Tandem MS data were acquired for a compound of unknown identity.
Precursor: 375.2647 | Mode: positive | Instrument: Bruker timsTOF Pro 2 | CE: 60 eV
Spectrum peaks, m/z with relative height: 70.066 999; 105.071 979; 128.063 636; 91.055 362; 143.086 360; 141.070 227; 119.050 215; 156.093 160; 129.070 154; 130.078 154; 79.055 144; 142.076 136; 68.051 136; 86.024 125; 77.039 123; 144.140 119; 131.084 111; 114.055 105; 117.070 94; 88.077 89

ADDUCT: [M+H]+
FORMULA: C22H34N2O3
RDBE: 7
GROUPS: urea, benzene ring, pyrrolidine
SMILES: Cc1ccccc1C1(CNC(=O)N2CCC(OCC(C)C)C2)CCOCC1
